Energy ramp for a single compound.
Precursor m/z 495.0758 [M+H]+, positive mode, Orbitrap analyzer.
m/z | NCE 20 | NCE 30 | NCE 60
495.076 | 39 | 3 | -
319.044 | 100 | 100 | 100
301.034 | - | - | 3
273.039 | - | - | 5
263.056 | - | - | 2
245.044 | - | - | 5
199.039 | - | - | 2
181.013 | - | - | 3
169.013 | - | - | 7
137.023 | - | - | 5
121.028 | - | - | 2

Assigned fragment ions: 319.044 C15H11O8+
So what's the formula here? C21H18O14
Proper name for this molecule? Hibifolin
Give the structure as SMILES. O=C(O)C1OC(Oc2c(O)cc(O)c3c(=O)c(O)c(-c4ccc(O)c(O)c4)oc23)C(O)C(O)C1O
